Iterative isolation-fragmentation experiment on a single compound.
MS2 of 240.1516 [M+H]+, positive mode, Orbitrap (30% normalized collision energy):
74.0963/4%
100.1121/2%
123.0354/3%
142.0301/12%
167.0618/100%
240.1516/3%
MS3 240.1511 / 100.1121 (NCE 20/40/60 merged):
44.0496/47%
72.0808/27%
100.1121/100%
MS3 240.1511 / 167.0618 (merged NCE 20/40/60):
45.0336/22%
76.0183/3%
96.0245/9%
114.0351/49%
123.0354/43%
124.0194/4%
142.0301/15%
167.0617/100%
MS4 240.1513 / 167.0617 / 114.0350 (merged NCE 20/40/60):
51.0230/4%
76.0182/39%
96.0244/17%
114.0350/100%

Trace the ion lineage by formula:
C12H19FN3O+, minus C6H5FN2O gives C6H14N+
C12H19FN3O+, minus C4H11N gives C8H8FN2O+, minus C3H3N gives C5H5FNO+
Formula: C12H18FN3O
Smiles: CCN(CC)CCNC(=O)c1ccc(F)cn1
Name: Melanin probe-1
